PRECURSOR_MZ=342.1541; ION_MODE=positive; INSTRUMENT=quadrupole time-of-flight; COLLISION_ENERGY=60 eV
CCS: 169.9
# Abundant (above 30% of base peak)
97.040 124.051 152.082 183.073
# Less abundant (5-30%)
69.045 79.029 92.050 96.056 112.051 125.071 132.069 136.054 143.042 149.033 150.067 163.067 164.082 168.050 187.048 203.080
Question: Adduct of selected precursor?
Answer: [M+H]+
Question: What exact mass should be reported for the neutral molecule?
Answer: 341.1463
Question: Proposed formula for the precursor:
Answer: C15H19F3N5O+
Question: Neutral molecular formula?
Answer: C15H18F3N5O
Question: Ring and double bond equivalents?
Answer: 8
Question: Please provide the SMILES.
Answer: CCn1ccnc(NCC2CCc3nc(C(F)(F)F)cn3C2)c1=O
Question: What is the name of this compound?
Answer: 1-ethyl-3-({[2-(trifluoromethyl)-5H,6H,7H,8H-imidazo[1,2-a]pyridin-6-yl]methyl}amino)-1,2-dihydropyrazin-2-one
